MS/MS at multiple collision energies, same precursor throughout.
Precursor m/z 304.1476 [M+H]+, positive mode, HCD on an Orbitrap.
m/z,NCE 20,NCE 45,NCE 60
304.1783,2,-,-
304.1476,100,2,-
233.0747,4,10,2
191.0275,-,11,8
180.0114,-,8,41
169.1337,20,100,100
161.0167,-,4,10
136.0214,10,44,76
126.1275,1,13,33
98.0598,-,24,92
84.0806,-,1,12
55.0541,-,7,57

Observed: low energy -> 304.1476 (C16H22N3OS+) base peak; high energy -> 169.1337 (C9H17N2O+) base peak.
1. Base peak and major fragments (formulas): 233.0747 C12H13N2OS+; 191.0275 C9H7N2OS+; 169.1337 C9H17N2O+; 161.0167 C8H5N2S+; 136.0214 C7H6NS+; 126.1275 C8H16N+; 98.0598 C5H8NO+; 84.0806 C5H10N+
2. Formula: C16H21N3OS
3. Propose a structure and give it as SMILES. c1cccc2nc(C(=O)NCCCCN3CCCC3)sc12
